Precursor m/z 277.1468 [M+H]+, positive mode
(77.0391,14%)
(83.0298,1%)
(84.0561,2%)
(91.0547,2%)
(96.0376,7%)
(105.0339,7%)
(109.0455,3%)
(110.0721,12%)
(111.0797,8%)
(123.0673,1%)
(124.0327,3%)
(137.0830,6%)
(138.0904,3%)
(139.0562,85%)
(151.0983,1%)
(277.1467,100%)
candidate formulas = C13H24O4S (0.0 ppm), C6H19ClF2N8 (+2.2 ppm), C14H17FN4O (+3.2 ppm), C17H16N4 (+7.3 ppm), C11H21FN4OS (-9.0 ppm); 17 CHNOPSFCl formulas within 10 ppm
formula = C14H17FN4O
fragments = 139.0562 C8H8FO+; 96.0376 C6H5F+; 77.0391 C6H5+
smiles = COc1ccc(CN2CCn3c(C)nnc3C2)cc1F
instrument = Bruker timsTOF Pro 2
collision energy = stepped 20/40/60 eV
ccs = 166.9
